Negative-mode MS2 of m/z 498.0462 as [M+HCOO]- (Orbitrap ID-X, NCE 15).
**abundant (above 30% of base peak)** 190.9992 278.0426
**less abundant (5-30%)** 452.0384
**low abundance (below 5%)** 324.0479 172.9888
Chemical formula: C18H13F6NO4S. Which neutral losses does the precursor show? CH2O2 (formic acid from the adduct) to 452.0384. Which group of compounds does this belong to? Diphenylethers. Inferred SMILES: N#Cc1c(Oc2cccc(OS(=O)(=O)CCCC(F)(F)F)c2)cccc1C(F)(F)F. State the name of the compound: BAY 59-3074.
